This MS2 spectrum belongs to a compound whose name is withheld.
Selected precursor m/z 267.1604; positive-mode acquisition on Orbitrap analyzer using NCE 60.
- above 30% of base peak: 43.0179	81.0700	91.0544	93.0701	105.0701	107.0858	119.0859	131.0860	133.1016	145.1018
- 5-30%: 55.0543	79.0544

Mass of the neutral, [M+H]+ basis: 267.1604 - 1.0073 = 266.1531 Da
Within 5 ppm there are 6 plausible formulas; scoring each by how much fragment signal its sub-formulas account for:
C16H18N4 -0.1 ppm, 85%
C8H22N6O2S +2.4 ppm, 25%
C13H19FN4O -4.4 ppm, 100%
C15H22O4 +4.9 ppm, 100%
Parsimony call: C15H22O4 (+4.9 ppm, RDBE 5) beats C13H19FN4O, which covers the fragments equally but needs more heteroatom kinds.
My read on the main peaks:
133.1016 C10H13+, loss of C5H10O4
107.0858 C8H11+, loss of C7H12O4
105.0701 C8H9+, loss of C7H14O4
93.0701 C7H9+, loss of C8H14O4
43.0179 C2H3O+, loss of C13H20O3
Which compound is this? Deoxyartemisinin, C15H22O4, SMILES CC1CCC2C(C)C(=O)OC3OC4(C)CCC1C32O4.
What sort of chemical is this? Organoheterocyclic compounds / Dioxolopyrans
